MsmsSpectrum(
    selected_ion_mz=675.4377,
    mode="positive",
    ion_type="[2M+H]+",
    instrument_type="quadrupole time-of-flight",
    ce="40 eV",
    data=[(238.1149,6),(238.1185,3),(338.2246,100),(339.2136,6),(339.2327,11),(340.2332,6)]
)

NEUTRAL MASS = 337.2154
FORMULA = C21H27N3O
FRAGMENTS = 338.2246 C21H28N3O+
GROUPS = amide, tertiary amine, benzene ring, piperazine
SMILES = Cc1cccc(C(=O)Nc2ccc(CCN3CCN(C)CC3)cc2)c1
